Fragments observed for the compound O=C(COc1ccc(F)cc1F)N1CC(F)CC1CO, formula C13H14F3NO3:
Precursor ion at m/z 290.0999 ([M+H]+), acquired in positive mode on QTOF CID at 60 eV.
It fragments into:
68.050:28 75.023:12 80.050:31 81.033:9 82.065:29 86.040:10 88.056:31 95.029:62 100.056:10 102.072:16 110.017:15 113.020:100 115.036:33 130.067:35 141.026:10
Collision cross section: 159.5
